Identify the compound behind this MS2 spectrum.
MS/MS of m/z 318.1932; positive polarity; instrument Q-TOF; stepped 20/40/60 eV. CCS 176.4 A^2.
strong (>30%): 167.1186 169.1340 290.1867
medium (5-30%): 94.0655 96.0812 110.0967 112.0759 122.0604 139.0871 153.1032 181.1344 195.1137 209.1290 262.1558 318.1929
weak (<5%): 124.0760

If [M+H]+ is correct, the neutral compound is 318.1932 - 1.0073 = 317.1859 Da.
There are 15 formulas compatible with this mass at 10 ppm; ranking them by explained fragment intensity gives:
C16H23N5O2 +2.4 ppm, 99%
C14H28N3O3P -2.9 ppm, 84%
C13H24FN5O3 -1.2 ppm, 83%
C13H27N5O2S -8.3 ppm, 83%
Most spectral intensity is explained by C16H23N5O2; it sits at +2.4 ppm with RDBE 8.
Peak-by-peak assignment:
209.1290 C11H17N2O2+, loss of C5H7N3
181.1344 C10H17N2O+, loss of C6H7N3O
169.1340 C9H17N2O+, loss of C7H7N3O
167.1186 C9H15N2O+, loss of C7H9N3O
139.0871 C7H11N2O+, loss of C9H13N3O
96.0812 C6H10N+, loss of C10H14N4O2
94.0655 C6H8N+, loss of C10H16N4O2
Formula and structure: C16H23N5O2; CN1CCC2(CCN(C(=O)Cn3cc(C4CC4)nn3)CC2)C1=O
